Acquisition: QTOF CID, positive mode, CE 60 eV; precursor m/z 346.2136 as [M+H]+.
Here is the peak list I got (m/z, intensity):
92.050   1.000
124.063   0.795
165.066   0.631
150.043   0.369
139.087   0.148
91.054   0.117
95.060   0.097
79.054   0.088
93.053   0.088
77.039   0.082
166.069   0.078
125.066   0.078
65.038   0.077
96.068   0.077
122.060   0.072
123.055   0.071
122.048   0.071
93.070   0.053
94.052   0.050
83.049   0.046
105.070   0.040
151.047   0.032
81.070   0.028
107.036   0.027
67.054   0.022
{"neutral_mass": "345.2052", "precursor_ion": "C19H28N3O3+", "fragments": "165.066 C8H9N2O2+; 150.043 C7H6N2O2+; 139.087 C7H11N2O+; 124.063 C6H8N2O+; 95.060 C5H7N2+; 92.050 C6H6N+; 91.054 C7H7+; 79.054 C6H7+", "formula": "C19H27N3O3", "rdbe": "8", "groups": "methoxy, urea, pyridine", "smiles": "COc1ccc(C)nc1NC(=O)N1CC2(CCC2)C1C1CCOCC1"}
